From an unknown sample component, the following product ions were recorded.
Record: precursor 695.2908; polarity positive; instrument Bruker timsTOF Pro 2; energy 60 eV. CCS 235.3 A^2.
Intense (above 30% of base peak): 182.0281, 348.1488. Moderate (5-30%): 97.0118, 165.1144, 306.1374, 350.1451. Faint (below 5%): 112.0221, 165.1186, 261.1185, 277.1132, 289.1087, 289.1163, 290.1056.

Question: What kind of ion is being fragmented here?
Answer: [2M+H]+
Question: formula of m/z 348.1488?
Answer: C16H22N5O2S+
Question: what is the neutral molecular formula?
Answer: C16H21N5O2S
Question: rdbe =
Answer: 9
Question: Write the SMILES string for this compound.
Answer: CC(=O)NCc1ccc(C(=O)N2CCn3c(nnc3C(C)C)C2)s1
